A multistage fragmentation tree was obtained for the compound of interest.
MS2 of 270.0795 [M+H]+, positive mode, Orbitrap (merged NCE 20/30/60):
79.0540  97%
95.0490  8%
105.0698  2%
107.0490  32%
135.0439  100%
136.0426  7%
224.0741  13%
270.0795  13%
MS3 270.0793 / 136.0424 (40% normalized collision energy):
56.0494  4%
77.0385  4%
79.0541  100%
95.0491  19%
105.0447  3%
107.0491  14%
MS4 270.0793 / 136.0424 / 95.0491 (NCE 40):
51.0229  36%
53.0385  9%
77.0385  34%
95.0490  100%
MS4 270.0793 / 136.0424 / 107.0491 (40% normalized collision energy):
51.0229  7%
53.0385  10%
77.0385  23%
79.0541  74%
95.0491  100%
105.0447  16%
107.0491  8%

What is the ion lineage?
C12H16NO4S+, minus C8H6O2 gives C4H10NO2S+
{"formula": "C12H15NO4S", "smiles": "O=C(O)C(c1ccccc1)N1CCS(=O)(=O)CC1"}
